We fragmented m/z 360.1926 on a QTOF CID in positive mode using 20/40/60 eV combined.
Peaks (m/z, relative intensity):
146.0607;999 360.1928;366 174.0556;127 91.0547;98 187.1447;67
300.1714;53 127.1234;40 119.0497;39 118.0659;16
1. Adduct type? [M+H]+
2. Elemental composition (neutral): C19H25N3O4
3. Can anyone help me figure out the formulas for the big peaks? 300.1714 C17H22N3O2+, 187.1447 C9H19N2O2+, 174.0556 C10H8NO2+, 146.0607 C9H8NO+, 91.0547 C7H7+
4. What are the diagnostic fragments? 91.0547 = benzyl/tropylium
5. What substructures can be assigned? ester; amide; lactam; methoxy; tertiary amine; benzene ring; piperazine
6. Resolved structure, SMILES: COC(=O)C(C)(C)N1CCN(C(=O)CN2Cc3ccccc3C2=O)CC1
